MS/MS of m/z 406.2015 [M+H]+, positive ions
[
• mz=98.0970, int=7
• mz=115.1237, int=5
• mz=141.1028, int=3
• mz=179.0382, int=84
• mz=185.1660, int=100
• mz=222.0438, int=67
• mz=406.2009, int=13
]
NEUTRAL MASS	405.1932
CANDIDATE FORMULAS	C20H28ClN5O2 (+2.6 ppm), C26H23N5 (-2.8 ppm), C15H25F6N5O (-5.2 ppm), C20H33F2NOS2 (-7.3 ppm); 90 CHNOPSFCl formulas within 10 ppm
FORMULA	C20H28ClN5O2
FRAGMENTS	222.0438 C10H9ClN3O+, 185.1660 C10H21N2O+, 179.0382 C9H8ClN2+, 115.1237 C6H15N2+, 98.0970 C6H12N+
GROUPS	amide, urea, benzene ring, piperidine, imidazole, aryl chloride
SMILES	CCCC(=O)NCC1CCCN(C(=O)NCc2nc3cccc(Cl)c3n2C)C1
INSTRUMENT	Bruker timsTOF Pro 2
COLLISION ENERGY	20/40/60 eV combined
CCS	195.1
